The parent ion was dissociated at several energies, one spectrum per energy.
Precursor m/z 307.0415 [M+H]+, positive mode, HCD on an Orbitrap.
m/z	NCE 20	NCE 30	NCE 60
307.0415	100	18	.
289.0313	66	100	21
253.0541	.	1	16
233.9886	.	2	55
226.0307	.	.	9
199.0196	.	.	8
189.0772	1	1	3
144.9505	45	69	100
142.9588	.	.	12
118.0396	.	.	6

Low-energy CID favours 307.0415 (C13H12ClN4OS+), whereas high-energy CID favours 144.9505 (C5H2ClOS+).
FRAGMENTS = 289.0313 C13H10ClN4S+, 253.0541 C13H9N4S+, 144.9505 C5H2ClOS+, 142.9588 C5H2ClNS+
FORMULA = C13H11ClN4OS
SMILES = CCc1nc2c(NC(=O)c3ccc(Cl)s3)cccn2n1
NAME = 5-CHLORO-N-{2-ETHYL-[1,2,4]TRIAZOLO[1,5-A]PYRIDIN-8-YL}THIOPHENE-2-CARBOXAMIDE
